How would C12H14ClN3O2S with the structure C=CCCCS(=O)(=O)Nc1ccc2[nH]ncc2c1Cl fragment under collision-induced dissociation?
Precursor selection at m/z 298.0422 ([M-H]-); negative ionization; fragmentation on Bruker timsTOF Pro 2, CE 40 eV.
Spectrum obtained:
102.0225 32
129.0329 838
137.9981 55
139.0065 27
145.0267 28
165.0102 999
166.0179 409 C7H5ClN3-
192.9954 21 C7H3N3O2S-
228.9711 21 C7H4ClN3O2S-
Collision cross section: 165.8
